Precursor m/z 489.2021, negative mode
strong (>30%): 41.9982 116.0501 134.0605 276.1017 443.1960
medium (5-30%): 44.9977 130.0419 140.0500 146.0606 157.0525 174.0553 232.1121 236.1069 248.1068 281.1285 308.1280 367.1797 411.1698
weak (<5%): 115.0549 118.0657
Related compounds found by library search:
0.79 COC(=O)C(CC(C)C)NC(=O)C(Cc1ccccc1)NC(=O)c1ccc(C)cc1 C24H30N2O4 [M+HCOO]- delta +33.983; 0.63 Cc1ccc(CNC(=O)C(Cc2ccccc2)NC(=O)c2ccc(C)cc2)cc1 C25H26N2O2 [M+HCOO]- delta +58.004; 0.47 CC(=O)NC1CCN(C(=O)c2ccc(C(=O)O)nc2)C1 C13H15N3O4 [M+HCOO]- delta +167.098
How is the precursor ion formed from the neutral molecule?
[M+HCOO]-
Assigned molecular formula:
C27H28N2O4
Exercise: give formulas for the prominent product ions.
443.1960 C27H27N2O4-, 134.0605 C8H8NO-, 41.9982 CNO-
Fingerprint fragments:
41.9982 = cyanate
Which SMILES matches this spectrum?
COC(=O)C(Cc1ccccc1)NC(=O)C(Cc1ccccc1)NC(=O)c1ccc(C)cc1
MS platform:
Orbitrap ID-X, MSn scans merged into one pseudo-MS2
Energy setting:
NCE 15/20/40/60 merged
